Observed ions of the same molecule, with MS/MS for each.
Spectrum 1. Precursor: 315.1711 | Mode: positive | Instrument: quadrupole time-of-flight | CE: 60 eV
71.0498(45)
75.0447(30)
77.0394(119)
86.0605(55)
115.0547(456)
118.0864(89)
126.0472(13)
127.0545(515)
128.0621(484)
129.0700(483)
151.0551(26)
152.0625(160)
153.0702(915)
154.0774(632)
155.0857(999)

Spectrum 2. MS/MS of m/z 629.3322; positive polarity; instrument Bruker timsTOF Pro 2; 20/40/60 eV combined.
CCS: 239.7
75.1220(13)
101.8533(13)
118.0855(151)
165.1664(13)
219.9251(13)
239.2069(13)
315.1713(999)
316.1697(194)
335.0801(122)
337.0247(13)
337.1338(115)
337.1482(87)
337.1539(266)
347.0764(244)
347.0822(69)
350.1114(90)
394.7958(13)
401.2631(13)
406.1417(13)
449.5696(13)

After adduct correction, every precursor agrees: 314.1638 from 315.1711 as [M+H]+; 314.1625 from 629.3322 as [2M+H]+.
Best-fit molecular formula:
C18H22N2O3
Peak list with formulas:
from the [M+H]+ precursor, 155.0857 C12H11+, 154.0774 C12H10+, 153.0702 C12H9+, 128.0621 C10H8+, 127.0545 C10H7+
SMILES:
COC1COCC1NC(=O)NC(C)c1cccc2ccccc12
